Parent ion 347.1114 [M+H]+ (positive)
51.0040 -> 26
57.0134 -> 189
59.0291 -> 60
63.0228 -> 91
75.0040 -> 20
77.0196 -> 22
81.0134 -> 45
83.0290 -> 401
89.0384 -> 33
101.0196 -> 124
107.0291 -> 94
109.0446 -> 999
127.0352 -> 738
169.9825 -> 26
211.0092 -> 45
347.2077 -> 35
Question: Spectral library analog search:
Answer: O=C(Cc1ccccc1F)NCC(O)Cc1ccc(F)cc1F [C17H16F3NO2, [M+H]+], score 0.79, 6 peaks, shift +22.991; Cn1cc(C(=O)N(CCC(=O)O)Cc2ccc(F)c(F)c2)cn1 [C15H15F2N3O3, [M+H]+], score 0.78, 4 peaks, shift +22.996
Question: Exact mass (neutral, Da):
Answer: 346.1041
Question: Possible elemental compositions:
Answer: C17H13F3N4O (-0.1 ppm), C10H22N2O9S (-1.4 ppm), C20H12F2N4 (+3.2 ppm); 48 CHNOPSFCl formulas within 5 ppm
Question: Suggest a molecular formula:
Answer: C17H13F3N4O
Question: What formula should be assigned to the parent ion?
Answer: C17H14F3N4O+
Question: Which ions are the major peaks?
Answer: 127.0352 C7H5F2+; 109.0446 C7H6F+; 107.0291 C7H4F+; 89.0384 C7H5+
Question: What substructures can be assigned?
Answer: amide; benzene ring; aryl fluoride
Question: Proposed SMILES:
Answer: O=C(NCc1ccc(F)cc1F)c1cn(Cc2ccc(F)cc2)nn1
Question: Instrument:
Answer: Orbitrap ID-X, MSn scans merged into one pseudo-MS2
Question: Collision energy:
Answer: NCE 20/30/40/60 merged
